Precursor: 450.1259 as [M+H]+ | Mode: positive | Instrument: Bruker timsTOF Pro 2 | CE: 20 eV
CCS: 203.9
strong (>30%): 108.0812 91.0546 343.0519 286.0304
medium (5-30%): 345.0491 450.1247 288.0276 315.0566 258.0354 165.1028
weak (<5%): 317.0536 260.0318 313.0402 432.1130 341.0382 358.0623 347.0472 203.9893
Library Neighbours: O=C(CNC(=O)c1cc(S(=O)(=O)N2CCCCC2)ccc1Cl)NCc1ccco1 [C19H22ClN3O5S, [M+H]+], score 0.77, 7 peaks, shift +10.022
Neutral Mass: 449.1176
Formula: C21H24ClN3O4S
Fragments: 343.0519 C14H16ClN2O4S+, 315.0566 C13H16ClN2O3S+, 286.0304 C12H13ClNO3S+, 108.0812 C7H10N+, 91.0546 C7H7+
Smiles: C(NC(=O)C1CCN(S(=O)(=O)c2ccc(Cl)cc2)CC1)C(=O)NCc1ccccc1
Name: N-benzyl-2-{[1-(4-chlorobenzenesulfonyl)piperidin-4-yl]formamido}acetamide
